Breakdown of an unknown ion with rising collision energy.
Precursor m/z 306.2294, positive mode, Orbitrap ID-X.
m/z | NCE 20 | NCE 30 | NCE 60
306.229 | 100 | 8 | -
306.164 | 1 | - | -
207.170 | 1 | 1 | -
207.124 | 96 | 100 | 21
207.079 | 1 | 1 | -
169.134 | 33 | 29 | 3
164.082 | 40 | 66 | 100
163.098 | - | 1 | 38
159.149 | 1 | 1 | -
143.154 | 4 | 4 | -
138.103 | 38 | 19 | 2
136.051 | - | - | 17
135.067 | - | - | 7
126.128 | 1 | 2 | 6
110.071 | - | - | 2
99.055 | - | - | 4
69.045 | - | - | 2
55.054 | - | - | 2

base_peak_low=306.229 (C16H28N5O+); base_peak_high=164.082 (C8H10N3O+)
1. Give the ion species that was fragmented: [M+H]+
2. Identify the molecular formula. C16H27N5O
3. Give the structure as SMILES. Cc1nn2c(c1C(=O)NCCN1CCCC(C)C1)NCCC2
